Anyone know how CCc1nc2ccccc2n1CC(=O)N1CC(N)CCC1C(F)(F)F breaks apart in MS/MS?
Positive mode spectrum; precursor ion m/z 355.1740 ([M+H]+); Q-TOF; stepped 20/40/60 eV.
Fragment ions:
strong (>30%): 159.0920 [C10H11N2+] 355.1750 [C17H22F3N4O+]
medium (5-30%): 131.0609 [C8H7N2+] 152.0686 [C6H9F3N+] 187.0871 [C11H11N2O+]
weak (<5%): 92.0501 119.0608 [C7H7N2+] 138.0528 [C5H7F3N+] 142.0668 144.0687 [C9H8N2+] 145.0760 [C9H9N2+] 147.0923
Ion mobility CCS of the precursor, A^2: 181.2
